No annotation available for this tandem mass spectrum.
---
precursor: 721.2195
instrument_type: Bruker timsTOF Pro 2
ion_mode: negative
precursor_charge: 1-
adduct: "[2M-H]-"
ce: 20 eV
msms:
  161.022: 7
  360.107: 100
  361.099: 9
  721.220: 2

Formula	C16H18F3NO5
Smiles	O=C(O)CN(C(=O)COc1ccc(C(F)(F)F)cc1)C1CCOCC1
